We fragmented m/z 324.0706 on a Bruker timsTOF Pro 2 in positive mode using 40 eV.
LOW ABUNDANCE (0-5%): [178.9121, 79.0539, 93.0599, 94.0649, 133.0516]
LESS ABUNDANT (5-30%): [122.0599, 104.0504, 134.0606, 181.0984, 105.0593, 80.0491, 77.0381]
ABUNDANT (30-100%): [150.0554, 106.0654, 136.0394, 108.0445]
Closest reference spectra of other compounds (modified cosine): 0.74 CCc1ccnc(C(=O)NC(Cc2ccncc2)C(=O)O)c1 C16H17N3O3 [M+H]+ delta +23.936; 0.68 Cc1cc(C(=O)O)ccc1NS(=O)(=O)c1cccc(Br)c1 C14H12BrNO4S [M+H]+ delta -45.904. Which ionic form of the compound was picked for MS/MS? [M+H]+. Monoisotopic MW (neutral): 323.0628. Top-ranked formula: C15H14FNO4S. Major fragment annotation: 150.0554 C8H8NO2+, 136.0394 C7H6NO2+, 122.0599 C7H8NO+, 108.0445 C6H6NO+, 106.0654 C7H8N+, 94.0649 C6H8N+, 79.0539 C6H7+, 77.0381 C6H5+. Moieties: carboxylic acid; aniline nitrogen; sulfonamide; benzene ring; aryl fluoride. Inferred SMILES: Cc1cc(C(=O)O)ccc1NS(=O)(=O)c1cc(F)ccc1C.
